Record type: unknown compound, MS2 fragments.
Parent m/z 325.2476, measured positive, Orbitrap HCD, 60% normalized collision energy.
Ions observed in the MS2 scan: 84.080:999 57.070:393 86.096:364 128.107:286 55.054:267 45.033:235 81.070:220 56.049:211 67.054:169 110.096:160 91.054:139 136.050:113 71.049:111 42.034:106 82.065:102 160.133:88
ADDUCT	[M+H]+
FORMULA	C18H32N2O3
SMILES	COCC1CN(C(=O)NCC2(C3CCC3)CCC2)CC(C)(C)O1
